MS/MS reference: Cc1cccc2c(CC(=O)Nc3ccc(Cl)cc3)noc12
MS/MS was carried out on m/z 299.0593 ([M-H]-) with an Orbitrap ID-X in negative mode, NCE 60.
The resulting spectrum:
strong (>30%): 146.060
medium (5-30%): 132.045 131.037 116.050
weak (<5%): 172.039 145.052
